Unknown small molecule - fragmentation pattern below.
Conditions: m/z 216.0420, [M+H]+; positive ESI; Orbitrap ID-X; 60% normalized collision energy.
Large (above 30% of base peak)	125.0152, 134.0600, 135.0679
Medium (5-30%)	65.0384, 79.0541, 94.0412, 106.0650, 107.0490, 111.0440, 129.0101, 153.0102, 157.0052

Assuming [M+H]+, subtracting the adduct gives 216.0420 - 1.0073 = 215.0347 Da for the neutral.
Elemental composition C9H10ClNO3 (-0.9 ppm, RDBE 5), picked from 7 formulas within 5 ppm.
Annotated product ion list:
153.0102 C8H6ClO+, loss of CH5NO2
135.0679 C8H9NO+, loss of CH2ClO2
134.0600 C8H8NO+, loss of CH3ClO2
129.0101 C6H6ClO+, loss of C3H5NO2
125.0152 C7H6Cl+, loss of C2H5NO3; chlorobenzyl
107.0490 C7H7O+, loss of C2H4ClNO2; hydroxybenzyl
106.0650 C7H8N+, loss of C2H3ClO3
79.0541 C6H7+, loss of C3H4ClNO3
65.0384 C5H5+, loss of C4H6ClNO3
Which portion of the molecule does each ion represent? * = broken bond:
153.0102 *C(*)Cc1ccc(O)c(Cl)c1
135.0679 *c1cc(CC(*)N)ccc1O
134.0600 *c1cc(CC(*)N)ccc1O
129.0101 *c1ccc(O)c(Cl)c1
Detected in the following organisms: Homo sapiens
Compound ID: 3-Chloro-L-tyrosine; molecular formula C9H10ClNO3; SMILES Oc1ccc(CC(N)C(=O)O)cc1Cl
Isomers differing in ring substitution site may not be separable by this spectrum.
